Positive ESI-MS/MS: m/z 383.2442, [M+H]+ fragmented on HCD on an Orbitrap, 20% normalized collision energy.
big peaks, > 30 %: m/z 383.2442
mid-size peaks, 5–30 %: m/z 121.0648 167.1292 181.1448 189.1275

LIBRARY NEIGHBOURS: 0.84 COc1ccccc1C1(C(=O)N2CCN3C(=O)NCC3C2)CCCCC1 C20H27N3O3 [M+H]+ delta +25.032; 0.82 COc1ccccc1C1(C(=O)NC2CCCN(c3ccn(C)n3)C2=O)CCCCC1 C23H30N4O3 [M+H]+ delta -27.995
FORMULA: C22H30N4O2
SMILES: COc1ccccc1C1(C(=O)NCc2nnc3n2CCCCC3)CCCCC1
